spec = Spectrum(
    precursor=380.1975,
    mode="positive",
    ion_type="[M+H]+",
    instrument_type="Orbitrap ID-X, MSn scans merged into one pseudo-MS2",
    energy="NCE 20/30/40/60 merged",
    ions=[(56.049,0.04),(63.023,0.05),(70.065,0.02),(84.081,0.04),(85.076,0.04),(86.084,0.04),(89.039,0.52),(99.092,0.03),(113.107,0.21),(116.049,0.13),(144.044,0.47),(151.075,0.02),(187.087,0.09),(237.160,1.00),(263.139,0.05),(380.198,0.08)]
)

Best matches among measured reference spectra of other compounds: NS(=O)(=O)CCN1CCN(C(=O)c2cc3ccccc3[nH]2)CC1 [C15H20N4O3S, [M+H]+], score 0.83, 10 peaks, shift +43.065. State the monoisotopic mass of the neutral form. 379.1896. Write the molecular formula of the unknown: C22H25N3O3. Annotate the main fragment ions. 263.139 C14H19N2O3+, 237.160 C13H21N2O2+, 187.087 C11H11N2O+, 144.044 C9H6NO+, 116.049 C8H6N+, 113.107 C6H13N2+, 89.039 C7H5+, 63.023 C5H3+. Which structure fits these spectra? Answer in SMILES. COc1ccc(OCCN2CCN(C(=O)c3cc4ccccc4[nH]3)CC2)cc1.
